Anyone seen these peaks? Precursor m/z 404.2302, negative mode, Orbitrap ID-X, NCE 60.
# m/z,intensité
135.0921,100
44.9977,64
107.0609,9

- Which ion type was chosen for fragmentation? [M+HCOO]-
- Computed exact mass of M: 359.2321
- Possible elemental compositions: C19H29N5O2 (-0.4 ppm), C19H37NOS2 (+0.9 ppm), C14H29F4N5O (+3.3 ppm); 11 CHNOPSFCl formulas within 5 ppm
- Which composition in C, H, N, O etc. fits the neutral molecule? C19H29N5O2
- Proposed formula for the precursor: C20H30N5O4-
- Which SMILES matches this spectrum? O=C(Cc1n[nH]c2c1CCCC2)NC1CCCN(C(=O)N2CCCC2)C1
